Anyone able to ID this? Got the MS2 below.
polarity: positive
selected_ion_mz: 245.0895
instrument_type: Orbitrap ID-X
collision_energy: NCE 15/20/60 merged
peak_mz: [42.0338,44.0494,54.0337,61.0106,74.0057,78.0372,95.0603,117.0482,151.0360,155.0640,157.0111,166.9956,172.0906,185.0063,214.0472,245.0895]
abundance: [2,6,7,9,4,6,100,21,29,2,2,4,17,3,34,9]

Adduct [M+H]+ -> M = 245.0895 - 1.0073 = 244.0822 Da
Note: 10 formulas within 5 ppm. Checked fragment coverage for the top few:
C9H8N8O +0.5 ppm, 61%
C11H11F3N2O -0.5 ppm, 59%
C9H16N4S2 +2.4 ppm, 96%
C14H10F2N2 +4.2 ppm, 73%
C14H10F2N2 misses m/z 117.0482; C9H16N4S2 gets it as C4H9N2S+.
The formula C9H16N4S2 best accounts for the observed fragments, at +2.4 ppm and RDBE 4.
Can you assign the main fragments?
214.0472 C8H12N3S2+, loss of methylamine (CH5N)
172.0906 C7H14N3S+, loss of C2H3NS
151.0360 C4H11N2S2+, loss of C5H6N2
117.0482 C4H9N2S+, loss of C5H8N2S
95.0603 C5H7N2+, loss of C4H10N2S2
78.0372 C2H8NS+, loss of C7H9N3S
61.0106 C2H5S+, loss of C7H12N4S
54.0337 C3H4N+, loss of C6H13N3S2
44.0494 C2H6N+, loss of C7H11N3S2
Confirmed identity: Metiamide, C9H16N4S2, CN=C(S)NCCSCc1nc[nH]c1C
Is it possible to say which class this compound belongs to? Imidazoles
